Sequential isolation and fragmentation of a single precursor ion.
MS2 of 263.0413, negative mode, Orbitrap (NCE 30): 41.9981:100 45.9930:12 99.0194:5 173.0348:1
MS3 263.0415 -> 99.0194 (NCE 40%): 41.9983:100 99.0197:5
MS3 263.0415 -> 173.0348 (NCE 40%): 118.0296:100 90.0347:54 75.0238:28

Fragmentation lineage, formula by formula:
C10H7N4O5- -(C7H4N2O3)-> C3H3N2O2-
C10H7N4O5- -(CH2N2O3)-> C9H5N2O2-
1. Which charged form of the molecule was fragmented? [M-H]-
2. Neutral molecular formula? C10H8N4O5
3. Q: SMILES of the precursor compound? O=C1CN(N=CC=Cc2ccc([N+](=O)[O-])o2)C(=O)N1
4. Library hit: Furagin
